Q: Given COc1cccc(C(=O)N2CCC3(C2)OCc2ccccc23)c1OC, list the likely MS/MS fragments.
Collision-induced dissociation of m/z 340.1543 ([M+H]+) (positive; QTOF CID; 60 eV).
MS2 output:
strong (>30%): 121.0290 [C7H5O2+] 122.0367 [C7H6O2+] 165.0550 [C9H9O3+]
medium (5-30%): 77.0394 [C6H5+] 92.0265 [C6H4O+] 120.0215 [C7H4O2+] 150.0317
weak (<5%): 79.0554 [C6H7+] 93.0334 [C6H5O+] 94.0419 [C6H6O+] 104.0262 [C7H4O+] 107.0136 [C6H3O2+] 109.0654 [C7H9O+] 119.0132 [C7H3O2+] 149.0238 [C8H5O3+]
CCS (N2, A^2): 274.6
